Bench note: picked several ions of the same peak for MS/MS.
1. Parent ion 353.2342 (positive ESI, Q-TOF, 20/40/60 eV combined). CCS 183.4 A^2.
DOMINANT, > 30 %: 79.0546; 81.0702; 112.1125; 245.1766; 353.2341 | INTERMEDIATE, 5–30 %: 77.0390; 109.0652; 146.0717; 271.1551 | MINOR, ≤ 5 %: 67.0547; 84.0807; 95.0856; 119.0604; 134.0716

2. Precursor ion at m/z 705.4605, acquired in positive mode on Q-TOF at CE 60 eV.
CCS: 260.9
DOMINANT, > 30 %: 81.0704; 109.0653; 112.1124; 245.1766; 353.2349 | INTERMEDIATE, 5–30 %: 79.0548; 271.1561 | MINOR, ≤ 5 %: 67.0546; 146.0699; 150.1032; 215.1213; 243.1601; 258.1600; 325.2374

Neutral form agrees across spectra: 352.2269 from 353.2342 as [M+H]+, 352.2266 from 705.4605 as [2M+H]+.
Formula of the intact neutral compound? C21H28N4O
Formula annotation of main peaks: from the [M+H]+ precursor, 245.1766 C14H21N4+, 112.1125 C7H14N+, 109.0652 C7H9O+, 81.0702 C6H9+, 79.0546 C6H7+
Predicted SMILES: CN(CCC1CCN(C(=O)C2CC2C2CC2)CC1)c1ccc(C#N)nc1
